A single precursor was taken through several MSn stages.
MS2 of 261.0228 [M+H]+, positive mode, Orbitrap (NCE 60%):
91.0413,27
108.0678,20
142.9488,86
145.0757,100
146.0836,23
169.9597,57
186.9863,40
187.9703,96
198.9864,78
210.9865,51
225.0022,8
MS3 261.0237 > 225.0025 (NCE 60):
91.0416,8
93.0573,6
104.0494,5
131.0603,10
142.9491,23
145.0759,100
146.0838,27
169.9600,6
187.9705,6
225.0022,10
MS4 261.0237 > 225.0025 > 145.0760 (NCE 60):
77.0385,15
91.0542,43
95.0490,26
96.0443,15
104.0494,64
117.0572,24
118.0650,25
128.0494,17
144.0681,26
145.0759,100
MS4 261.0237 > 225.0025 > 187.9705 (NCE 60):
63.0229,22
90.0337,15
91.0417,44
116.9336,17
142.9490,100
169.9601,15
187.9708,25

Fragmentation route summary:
C9H14BrN2O2+ -(H4O2)-> C9H10BrN2+ -(BrH)-> C9H9N2+
Question: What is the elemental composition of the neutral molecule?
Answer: C9H13BrN2O2
Question: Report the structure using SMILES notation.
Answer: Cc1nc(NC(CO)CO)ccc1Br
